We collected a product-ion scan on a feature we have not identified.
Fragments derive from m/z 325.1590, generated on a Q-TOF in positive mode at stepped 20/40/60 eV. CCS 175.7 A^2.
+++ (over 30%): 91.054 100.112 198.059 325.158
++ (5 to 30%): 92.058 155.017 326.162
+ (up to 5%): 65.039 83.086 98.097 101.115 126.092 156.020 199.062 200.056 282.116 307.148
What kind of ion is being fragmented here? [M+H]+. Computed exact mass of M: 324.1508. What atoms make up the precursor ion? C16H25N2O3S+. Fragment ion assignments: 282.116 C14H20NO3S+, 198.059 C9H12NO2S+, 155.017 C7H7O2S+, 126.092 C7H12NO+, 100.112 C6H14N+, 91.054 C7H7+, 65.039 C5H5+. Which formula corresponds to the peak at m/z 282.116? C14H20NO3S+. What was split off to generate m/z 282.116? C2H5N. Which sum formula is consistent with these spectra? C16H24N2O3S. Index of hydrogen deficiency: 6. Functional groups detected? amide, sulfonamide, benzene ring, piperidine. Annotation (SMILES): Cc1cccc(S(=O)(=O)NC(C)C(=O)N2CCCCC2C)c1. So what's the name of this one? 3-methyl-N-[1-(2-methylpiperidin-1-yl)-1-oxopropan-2-yl]benzene-1-sulfonamide.
